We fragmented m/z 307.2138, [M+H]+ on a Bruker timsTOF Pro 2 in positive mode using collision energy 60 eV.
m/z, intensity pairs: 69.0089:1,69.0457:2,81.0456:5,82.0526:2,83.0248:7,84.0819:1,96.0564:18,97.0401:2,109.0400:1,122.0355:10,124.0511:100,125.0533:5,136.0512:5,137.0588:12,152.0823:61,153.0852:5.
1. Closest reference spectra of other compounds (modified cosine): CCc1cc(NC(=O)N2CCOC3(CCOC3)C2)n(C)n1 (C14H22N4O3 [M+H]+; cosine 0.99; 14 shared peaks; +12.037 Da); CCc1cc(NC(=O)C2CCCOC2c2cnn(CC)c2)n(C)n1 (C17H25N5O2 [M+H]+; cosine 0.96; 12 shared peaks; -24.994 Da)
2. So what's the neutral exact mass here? 306.2056
3. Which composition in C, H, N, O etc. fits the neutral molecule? C16H26N4O2
4. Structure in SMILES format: C1CN(C(=O)Nc2cc(CC)nn2C)CCC1OCC1CC1
5. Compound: 4-(cyclopropylmethoxy)-N-(3-ethyl-1-methyl-1H-pyrazol-5-yl)piperidine-1-carboxamide
